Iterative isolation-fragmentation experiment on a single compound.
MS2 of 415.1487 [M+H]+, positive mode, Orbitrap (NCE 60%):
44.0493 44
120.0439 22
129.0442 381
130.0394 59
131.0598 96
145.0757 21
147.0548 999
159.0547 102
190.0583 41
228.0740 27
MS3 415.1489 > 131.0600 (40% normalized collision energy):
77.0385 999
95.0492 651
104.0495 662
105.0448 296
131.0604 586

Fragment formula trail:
C20H18F3N6O+ -(C12H11F3N4O)-> C8H7N2+
FORMULA: C20H17F3N6O
SMILES: O=C(c1cnc2ccccc2n1)N1CC2CN(c3nccc(C(F)(F)F)n3)CC2C1
